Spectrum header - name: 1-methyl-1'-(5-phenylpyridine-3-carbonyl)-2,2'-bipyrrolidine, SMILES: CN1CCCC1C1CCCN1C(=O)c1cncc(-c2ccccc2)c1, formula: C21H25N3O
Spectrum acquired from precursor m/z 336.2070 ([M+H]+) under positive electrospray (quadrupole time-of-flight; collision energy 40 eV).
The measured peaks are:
strong (>30%): 182.0610 293.1657 154.0660 336.2081
medium (5-30%): 84.0814 184.0770 199.0875 79.0550 95.0861 138.1283
weak (<5%): 124.1128 127.0554 110.0973 107.0865
